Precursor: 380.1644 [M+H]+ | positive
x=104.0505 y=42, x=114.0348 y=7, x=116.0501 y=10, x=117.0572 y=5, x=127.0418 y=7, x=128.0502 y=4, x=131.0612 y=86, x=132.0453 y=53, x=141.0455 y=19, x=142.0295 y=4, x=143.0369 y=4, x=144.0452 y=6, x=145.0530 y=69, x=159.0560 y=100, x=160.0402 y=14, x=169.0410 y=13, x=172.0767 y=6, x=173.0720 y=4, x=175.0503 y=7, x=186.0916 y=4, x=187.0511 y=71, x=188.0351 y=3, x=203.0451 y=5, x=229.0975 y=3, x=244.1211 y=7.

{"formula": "C18H25N3O4S", "smiles": "CCN(CC)S(=O)(=O)c1ccc2nc(O)cc(C(=O)NCC(C)C)c2c1", "name": "6-(diethylsulfamoyl)-2-hydroxy-N-(2-methylpropyl)quinoline-4-carboxamide", "instrument": "Bruker timsTOF Pro 2", "collision_energy": "60 eV", "ccs": "193.8"}
